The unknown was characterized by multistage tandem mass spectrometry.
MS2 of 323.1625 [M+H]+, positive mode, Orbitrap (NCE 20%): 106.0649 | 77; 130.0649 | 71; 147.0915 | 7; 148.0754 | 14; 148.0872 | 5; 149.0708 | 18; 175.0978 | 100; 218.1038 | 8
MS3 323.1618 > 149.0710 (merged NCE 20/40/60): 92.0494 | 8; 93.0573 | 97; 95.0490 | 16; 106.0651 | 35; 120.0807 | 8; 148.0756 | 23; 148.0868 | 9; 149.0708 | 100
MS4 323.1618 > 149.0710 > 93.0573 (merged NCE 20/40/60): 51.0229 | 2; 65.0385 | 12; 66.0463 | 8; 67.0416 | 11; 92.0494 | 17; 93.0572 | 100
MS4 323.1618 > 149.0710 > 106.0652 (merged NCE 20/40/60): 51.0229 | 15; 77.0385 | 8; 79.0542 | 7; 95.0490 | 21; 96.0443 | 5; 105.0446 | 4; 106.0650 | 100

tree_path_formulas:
C17H19N6O+ -(C9H10N4)-> C8H9N2O+ -(C2H2NO)-> C6H7N+
C17H19N6O+ -(C9H10N4)-> C8H9N2O+ -(CHNO)-> C7H8N+
{"formula": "C17H18N6O", "smiles": "O=C(NCCc1ccncc1)NCc1cn(-c2ccccc2)nn1"}
